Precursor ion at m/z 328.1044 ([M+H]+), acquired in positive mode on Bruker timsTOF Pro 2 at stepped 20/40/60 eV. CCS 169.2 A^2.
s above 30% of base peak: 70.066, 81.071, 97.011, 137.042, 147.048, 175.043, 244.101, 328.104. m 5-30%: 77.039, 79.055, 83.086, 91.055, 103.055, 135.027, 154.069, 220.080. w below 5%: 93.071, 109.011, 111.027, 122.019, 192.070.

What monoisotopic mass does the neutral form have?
327.0963
PRECURSOR_FORMULA:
C15H22NO3S2+
Formula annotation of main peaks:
175.043 C7H11O3S+, 147.048 C6H11O2S+, 137.042 C8H9S+
Fragment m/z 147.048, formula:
C6H11O2S+
m/z 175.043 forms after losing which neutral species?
C8H11NS
Characteristic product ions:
70.066 = pyrrolinium (proline/pyrrolidine immonium)
From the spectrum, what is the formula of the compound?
C15H21NO3S2
Degrees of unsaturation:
6
Substructure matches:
amide; pyrrolidine; thiophene
In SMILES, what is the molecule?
O=C(CC1CCCS(=O)(=O)C1)N1CCCC1c1cccs1
Molecule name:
3-{2-oxo-2-[2-(thiophen-2-yl)pyrrolidin-1-yl]ethyl}-1lambda6-thiane-1,1-dione
